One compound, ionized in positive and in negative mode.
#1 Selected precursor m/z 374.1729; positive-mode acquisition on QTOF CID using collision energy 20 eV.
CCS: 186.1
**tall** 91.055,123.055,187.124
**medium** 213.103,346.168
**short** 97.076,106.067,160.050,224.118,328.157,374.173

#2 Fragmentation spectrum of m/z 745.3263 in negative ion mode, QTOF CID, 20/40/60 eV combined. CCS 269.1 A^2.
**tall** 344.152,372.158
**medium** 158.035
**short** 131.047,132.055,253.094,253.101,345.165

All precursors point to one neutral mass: 373.1656 from 374.1729 as [M+H]+; 373.1668 from 745.3263 as [2M-H]-.
{"formula": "C20H19N7O", "fragments": "from the [M+H]+ precursor, 213.103 C13H13N2O+; 187.124 C12H15N2+; 123.055 C6H7N2O+; 91.055 C7H7+", "smiles": "c1ccccc1Cn1nc(C)c(C(=O)Nc2cccc(-n3cnnn3)c2)c1C"}
